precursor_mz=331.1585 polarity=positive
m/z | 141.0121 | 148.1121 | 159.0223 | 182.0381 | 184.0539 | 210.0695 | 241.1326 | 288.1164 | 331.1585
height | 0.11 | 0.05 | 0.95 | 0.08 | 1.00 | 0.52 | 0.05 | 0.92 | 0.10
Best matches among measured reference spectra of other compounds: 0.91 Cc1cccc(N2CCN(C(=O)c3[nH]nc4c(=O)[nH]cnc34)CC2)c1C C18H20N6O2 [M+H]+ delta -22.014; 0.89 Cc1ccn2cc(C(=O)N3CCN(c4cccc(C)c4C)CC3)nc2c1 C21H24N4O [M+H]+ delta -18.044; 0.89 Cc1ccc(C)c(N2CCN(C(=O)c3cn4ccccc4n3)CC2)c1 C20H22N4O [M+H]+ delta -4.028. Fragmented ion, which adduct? [M+H]+. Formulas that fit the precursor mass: C13H27FO6S (0.0 ppm), C17H22N4OS (-0.6 ppm), C11H21F3N4O4 (-0.8 ppm), C12H22F4N4S (+3.3 ppm), C14H23FN4O2S (-4.1 ppm); 24 CHNOPSFCl formulas within 5 ppm. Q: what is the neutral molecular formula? C17H22N4OS. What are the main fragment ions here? 288.1164 C15H18N3OS+, 210.0695 C9H12N3OS+, 184.0539 C7H10N3OS+, 182.0381 C7H8N3OS+, 141.0121 C5H5N2OS+. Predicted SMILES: CNc1nc(C(=O)N2CCN(c3cccc(C)c3C)CC2)cs1. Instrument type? Orbitrap ID-X. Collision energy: NCE 30%.
